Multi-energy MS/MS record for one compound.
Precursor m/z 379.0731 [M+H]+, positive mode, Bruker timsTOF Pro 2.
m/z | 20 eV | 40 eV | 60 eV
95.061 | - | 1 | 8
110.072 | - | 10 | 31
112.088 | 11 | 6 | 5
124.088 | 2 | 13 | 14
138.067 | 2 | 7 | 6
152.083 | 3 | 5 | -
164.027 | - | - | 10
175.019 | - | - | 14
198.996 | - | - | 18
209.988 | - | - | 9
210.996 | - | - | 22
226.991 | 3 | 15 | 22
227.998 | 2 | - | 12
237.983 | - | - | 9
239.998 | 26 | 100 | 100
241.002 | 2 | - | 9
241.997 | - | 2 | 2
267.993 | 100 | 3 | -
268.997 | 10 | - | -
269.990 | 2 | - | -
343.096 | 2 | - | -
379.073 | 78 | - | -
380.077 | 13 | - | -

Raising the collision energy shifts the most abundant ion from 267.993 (C12H8Cl2NO2+) to 239.998 (C11H8Cl2NO+).
Fragments	267.993 C12H8Cl2NO2+; 239.998 C11H8Cl2NO+; 227.998 C10H8Cl2NO+; 164.027 C9H7ClN+; 124.088 C6H10N3+; 112.088 C5H10N3+; 110.072 C5H8N3+
Formula	C17H16Cl2N4O2
Smiles	Cc1ccc2c(Cl)cc(Cl)c(OCC(=O)Nc3cc(C)nn3C)c2n1
